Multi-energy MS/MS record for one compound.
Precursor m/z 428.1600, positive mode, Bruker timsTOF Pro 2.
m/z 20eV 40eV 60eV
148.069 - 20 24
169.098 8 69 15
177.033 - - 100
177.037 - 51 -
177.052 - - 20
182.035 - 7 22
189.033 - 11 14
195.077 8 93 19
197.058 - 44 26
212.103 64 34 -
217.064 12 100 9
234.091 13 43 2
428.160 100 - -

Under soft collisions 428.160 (C20H22F4N3O3+) leads; under hard collisions 177.033 (C8H5F4+) leads.
{"adduct": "[M+H]+", "formula": "C20H21F4N3O3", "smiles": "O=C(NCC1(c2cc(F)cc(C(F)(F)F)c2)CC1)Nc1cc(C2CCOCC2)on1"}
